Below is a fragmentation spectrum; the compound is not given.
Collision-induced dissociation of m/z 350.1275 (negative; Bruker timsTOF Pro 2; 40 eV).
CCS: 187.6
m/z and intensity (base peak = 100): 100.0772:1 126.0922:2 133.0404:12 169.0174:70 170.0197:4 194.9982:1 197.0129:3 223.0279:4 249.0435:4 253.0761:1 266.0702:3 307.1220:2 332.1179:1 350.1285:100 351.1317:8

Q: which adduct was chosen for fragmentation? [M-H]-. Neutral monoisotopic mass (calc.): 351.1350. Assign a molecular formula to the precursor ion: C17H21ClN3O3-. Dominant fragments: 249.0435 C12H10ClN2O2-, 223.0279 C10H8ClN2O2-, 197.0129 C8H6ClN2O2-, 169.0174 C7H6ClN2O-, 133.0404 C7H5N2O-. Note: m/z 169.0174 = C7H6ClN2O-. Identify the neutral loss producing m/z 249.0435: C5H11NO. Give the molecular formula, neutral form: C17H22ClN3O3. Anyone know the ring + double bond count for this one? 8. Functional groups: amide, benzene ring, pyrrolidine, aryl chloride. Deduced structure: N1(C(=O)C(C)(C)C)CCCC1C(=O)Nc1ccc(C(N)=O)c(Cl)c1.
